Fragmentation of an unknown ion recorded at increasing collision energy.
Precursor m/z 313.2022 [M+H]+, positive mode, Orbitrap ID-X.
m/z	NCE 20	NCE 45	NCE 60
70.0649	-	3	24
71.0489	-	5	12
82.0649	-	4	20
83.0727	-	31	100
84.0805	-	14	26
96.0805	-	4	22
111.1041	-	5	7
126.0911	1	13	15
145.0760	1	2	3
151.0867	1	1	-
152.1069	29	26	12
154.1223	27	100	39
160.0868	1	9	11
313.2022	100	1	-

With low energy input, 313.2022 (C18H25N4O+) is the prominent product ion; with high energy input, 83.0727 (C5H9N+) is.
fragments	160.0868 C9H10N3+, 154.1223 C9H16NO+, 152.1069 C9H14NO+, 126.0911 C7H12NO+, 96.0805 C6H10N+, 84.0805 C5H10N+, 83.0727 C5H9N+, 82.0649 C5H8N+
formula	C18H24N4O
smiles	Cc1ccc2ncnc(NC3CCN(C4CCOC4)CC3)c2c1
name	6-methyl-N-[1-(oxolan-3-yl)piperidin-4-yl]quinazolin-4-amine
